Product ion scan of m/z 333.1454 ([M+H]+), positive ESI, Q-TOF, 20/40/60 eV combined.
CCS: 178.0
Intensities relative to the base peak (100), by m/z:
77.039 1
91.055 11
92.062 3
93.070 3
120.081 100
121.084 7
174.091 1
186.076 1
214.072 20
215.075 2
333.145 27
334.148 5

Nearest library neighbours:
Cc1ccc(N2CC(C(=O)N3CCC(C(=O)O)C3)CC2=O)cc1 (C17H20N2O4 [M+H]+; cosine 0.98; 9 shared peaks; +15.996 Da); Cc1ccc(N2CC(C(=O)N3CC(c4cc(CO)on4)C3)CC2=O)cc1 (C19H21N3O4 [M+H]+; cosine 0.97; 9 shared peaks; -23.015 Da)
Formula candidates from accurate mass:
C17H20N2O5 (+2.7 ppm), C9H25ClN6O3S (-4.9 ppm), C9H23Cl2FN8 (-7.7 ppm), C13H22FN4O3P (-9.7 ppm), C10H25N2O8P (+9.8 ppm); 58 CHNOPSFCl formulas within 10 ppm
What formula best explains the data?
C17H20N2O5
Give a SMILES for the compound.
Cc1ccc(N2CC(C(=O)N3CCOC(C(=O)O)C3)CC2=O)cc1
What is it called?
4-[1-(4-methylphenyl)-5-oxopyrrolidine-3-carbonyl]morpholine-2-carboxylic acid
